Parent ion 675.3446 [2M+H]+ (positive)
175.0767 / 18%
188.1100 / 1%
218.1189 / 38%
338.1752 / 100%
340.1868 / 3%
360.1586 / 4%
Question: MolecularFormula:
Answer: C21H23NO3
Question: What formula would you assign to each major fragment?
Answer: 338.1752 C21H24NO3+, 218.1189 C13H16NO2+, 175.0767 C11H11O2+
Question: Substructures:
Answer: amide; benzene ring; morpholine
Question: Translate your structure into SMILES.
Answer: O=C(c1cccc(C2CCOC2)c1)N1CCOCC1c1ccccc1
Question: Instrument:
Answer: Bruker timsTOF Pro 2
Question: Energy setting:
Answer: 20/40/60 eV combined
Question: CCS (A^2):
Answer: 257.4
